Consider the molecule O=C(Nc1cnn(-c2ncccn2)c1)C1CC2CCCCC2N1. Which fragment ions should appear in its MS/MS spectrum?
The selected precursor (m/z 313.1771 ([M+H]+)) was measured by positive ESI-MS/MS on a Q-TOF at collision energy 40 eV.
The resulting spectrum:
79.0549=5%;
81.0707=17%;
107.0863=4%;
108.0560=3%;
124.1127=100%;
135.0675=4%;
162.0780=13%;
188.0572=6%
CCS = 180.1
